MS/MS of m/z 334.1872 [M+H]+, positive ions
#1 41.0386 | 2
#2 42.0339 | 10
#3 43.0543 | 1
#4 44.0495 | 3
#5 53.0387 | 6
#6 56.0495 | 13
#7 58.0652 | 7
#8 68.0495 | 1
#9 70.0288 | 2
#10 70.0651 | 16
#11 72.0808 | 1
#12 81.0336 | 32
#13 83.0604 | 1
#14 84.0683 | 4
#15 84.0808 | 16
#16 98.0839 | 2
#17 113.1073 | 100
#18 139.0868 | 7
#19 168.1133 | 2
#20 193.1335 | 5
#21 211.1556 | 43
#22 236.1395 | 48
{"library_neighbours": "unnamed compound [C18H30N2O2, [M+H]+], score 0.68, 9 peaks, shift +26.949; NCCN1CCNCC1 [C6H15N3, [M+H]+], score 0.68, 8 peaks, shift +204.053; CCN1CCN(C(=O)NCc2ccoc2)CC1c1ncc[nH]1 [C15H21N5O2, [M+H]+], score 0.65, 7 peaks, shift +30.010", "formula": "C16H23N5O3", "fragments": "236.1395 C12H18N3O2+; 211.1556 C10H19N4O+; 113.1073 C6H13N2+", "groups": "tertiary amine; urea; piperazine; furan", "smiles": "N1(C(=O)NCc2ccco2)CCN(C(C)c2nc(CC)no2)CC1", "instrument": "Orbitrap ID-X, MSn scans merged into one pseudo-MS2", "collision_energy": "merged NCE 15/20/40/60"}
